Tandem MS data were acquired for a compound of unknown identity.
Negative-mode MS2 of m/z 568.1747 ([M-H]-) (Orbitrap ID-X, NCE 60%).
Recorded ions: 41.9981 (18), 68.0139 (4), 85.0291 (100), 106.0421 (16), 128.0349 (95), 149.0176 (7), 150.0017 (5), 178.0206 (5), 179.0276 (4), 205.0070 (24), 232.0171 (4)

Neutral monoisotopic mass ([M-H]-): 568.1747 + 1.0073 = 569.1820 Da
283 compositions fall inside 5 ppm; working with C28H31N3O8S (-2.1 ppm; RDBE 15).
What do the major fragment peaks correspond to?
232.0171 C10H6N3O2S-, loss of C18H24O6
85.0291 C4H5O2-, loss of C24H25N3O6S
68.0139 C3H2NO-, loss of C25H28N2O7S
41.9981 CNO-, loss of C27H30N2O7S; cyanate
The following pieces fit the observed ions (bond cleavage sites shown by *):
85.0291 *C(C)(C)C(=O)O
68.0139 *c1ncco1
This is Firsocostat (C28H31N3O8S): COc1ccccc1C(Cn1c(=O)n(C(C)(C)C(=O)O)c(=O)c2c(C)c(-c3ncco3)sc21)OC1CCOCC1
